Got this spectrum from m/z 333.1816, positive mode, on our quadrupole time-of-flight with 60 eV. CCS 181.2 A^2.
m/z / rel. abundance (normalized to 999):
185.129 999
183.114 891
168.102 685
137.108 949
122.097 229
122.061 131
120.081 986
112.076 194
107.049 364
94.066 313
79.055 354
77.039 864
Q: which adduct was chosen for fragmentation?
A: [M+H]+
Q: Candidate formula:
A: C18H24N2O4
Q: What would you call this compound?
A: 4-hydroxy-9-(3-phenoxypropanoyl)-2,9-diazaspiro[5.5]undecan-1-one
Q: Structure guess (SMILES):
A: O=C(CCOc1ccccc1)N1CCC2(CC1)CC(O)CNC2=O
